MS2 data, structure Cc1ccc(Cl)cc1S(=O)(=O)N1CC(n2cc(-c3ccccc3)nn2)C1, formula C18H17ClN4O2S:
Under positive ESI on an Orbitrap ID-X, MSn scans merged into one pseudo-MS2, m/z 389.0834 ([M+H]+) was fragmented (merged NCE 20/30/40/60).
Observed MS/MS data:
strong (>30%): 125.015 [C7H6Cl+] 188.977 [C7H6ClO2S+] 89.038 [C7H5+]
medium (5-30%): 389.083 [C18H18ClN4O2S+] 99.000 244.019 [C10H11ClNO2S+] 153.021 90.046 [C7H6+]
